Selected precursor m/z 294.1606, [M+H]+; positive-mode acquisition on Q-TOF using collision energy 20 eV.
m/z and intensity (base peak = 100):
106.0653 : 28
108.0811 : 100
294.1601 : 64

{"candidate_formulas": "C18H19N3O (+1.7 ppm), C10H23N5O3S (+4.0 ppm), C15H23N3OS (-9.8 ppm); 17 CHNOPSFCl formulas within 10 ppm", "formula": "C18H19N3O", "fragments": "108.0811 C7H10N+; 106.0653 C7H8N+", "groups": "tertiary amine, nitrile, benzene ring, pyridine, morpholine", "smiles": "c1c(C)cncc1CN1CCOC(c2cccc(C#N)c2)C1", "name": "3-{4-[(5-methylpyridin-3-yl)methyl]morpholin-2-yl}benzonitrile"}
